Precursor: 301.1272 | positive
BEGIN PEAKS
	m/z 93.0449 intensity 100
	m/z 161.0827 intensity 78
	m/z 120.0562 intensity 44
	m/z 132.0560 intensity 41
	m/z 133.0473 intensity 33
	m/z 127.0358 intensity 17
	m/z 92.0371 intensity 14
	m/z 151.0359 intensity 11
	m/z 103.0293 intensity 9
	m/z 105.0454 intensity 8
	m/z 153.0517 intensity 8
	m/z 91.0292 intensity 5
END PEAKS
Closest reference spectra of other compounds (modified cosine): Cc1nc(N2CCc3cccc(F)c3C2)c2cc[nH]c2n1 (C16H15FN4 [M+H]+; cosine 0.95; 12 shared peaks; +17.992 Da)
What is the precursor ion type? [M+H]+
Deduce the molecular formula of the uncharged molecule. C16H14F2N4
Assign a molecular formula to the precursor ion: C16H15F2N4+
SMILES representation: c1(F)ccc2c(c1F)CN(c1nc(C)nc3[nH]ccc13)CC2
Instrument: Bruker timsTOF Pro 2
Which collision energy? 60 eV
